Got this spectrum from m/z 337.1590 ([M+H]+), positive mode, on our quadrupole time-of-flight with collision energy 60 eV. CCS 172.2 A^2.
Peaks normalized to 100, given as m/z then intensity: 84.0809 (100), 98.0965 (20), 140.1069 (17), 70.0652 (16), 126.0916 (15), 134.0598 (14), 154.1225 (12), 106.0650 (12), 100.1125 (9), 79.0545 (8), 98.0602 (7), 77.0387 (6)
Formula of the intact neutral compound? C17H24N2O3S
What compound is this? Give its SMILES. CC(C(=O)N1CCCCCC1)S(=O)Cc1cccc(C(N)=O)c1
Assigned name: 3-{[1-(azepan-1-yl)-1-oxopropane-2-sulfinyl]methyl}benzamide
